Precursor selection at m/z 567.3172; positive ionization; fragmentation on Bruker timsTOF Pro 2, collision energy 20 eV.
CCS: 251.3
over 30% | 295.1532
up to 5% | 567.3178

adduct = [2M+Na]+
formula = C15H20N4O
fragments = 295.1532 C15H20N4NaO+
